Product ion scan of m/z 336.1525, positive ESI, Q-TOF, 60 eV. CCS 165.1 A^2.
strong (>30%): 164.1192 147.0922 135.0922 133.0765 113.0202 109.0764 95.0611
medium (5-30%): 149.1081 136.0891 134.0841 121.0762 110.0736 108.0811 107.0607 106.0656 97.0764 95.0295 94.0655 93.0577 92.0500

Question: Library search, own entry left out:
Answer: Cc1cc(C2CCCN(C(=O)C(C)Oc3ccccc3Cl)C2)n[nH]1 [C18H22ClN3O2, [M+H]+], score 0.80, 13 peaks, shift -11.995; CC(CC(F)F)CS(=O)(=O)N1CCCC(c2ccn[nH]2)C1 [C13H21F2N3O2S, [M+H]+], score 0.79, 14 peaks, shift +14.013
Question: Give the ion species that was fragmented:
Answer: [M+H]+
Question: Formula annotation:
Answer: C17H19F2N3O2
Question: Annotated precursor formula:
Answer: C17H20F2N3O2+
Question: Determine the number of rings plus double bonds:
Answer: 9
Question: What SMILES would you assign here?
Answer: Cc1cc(C2CCCN(C(=O)COc3ccc(F)c(F)c3)C2)[nH]n1
